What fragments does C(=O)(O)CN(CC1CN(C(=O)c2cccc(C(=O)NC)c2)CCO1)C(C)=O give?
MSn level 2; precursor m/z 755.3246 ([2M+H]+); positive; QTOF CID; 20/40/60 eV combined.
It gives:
**Abundant [above 30% of base peak]** 336.1569 [C16H22N3O5+] 378.1672 [C18H24N3O6+]
**Less abundant [5-30%]** 247.1091 [C13H15N2O3+] 290.1514 [C15H20N3O3+] 360.1566 [C18H22N3O5+]
**Low abundance [below 5%]** 162.0562 [C9H8NO2+] 261.1246 [C14H17N2O3+]
Ion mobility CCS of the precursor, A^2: 244.5
